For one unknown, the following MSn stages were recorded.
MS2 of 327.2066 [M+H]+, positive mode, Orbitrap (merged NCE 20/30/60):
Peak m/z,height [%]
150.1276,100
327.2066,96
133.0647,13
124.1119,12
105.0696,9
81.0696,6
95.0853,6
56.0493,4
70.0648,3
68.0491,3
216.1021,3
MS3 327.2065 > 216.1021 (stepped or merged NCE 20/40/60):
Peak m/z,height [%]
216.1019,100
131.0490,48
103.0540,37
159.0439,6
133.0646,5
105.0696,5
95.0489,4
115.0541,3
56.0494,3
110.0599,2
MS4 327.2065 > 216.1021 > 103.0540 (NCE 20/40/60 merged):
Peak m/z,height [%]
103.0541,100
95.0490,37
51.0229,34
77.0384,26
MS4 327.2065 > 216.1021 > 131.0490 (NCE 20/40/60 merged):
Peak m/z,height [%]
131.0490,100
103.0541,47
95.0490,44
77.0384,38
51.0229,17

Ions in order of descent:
C20H27N2O2+ -(C7H13N)-> C13H14NO2+ -(C5H7NO2)-> C8H7+
C20H27N2O2+ -(C7H13N)-> C13H14NO2+ -(C4H7NO)-> C9H7O+
1. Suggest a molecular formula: C20H26N2O2
2. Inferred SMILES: O=C(C1CCc2ccccc2O1)N1CC(N2CC3CCCC3C2)C1
